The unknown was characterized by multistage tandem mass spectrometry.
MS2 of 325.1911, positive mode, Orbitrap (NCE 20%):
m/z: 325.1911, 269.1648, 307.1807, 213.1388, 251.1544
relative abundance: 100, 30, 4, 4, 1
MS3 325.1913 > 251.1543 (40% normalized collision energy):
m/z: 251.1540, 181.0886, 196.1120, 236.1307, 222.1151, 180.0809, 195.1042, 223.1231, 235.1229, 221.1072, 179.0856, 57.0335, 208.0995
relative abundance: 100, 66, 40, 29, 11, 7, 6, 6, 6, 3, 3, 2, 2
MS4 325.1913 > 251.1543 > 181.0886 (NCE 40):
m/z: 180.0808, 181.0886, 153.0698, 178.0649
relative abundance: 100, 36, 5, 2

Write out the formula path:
C20H25N2O2+ -(C3H6O2)-> C17H19N2+
Which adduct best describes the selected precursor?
[M+H]+
Molecular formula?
C20H24N2O2
2D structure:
c1(NC(=O)CC)ccc(-c2ccc(NC(=O)CC)c(C)c2)cc1C
Exam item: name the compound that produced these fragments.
N-[3,3'-dimethyl-4'-(propionylamino)[1,1'-biphenyl]-4-yl]propanamide
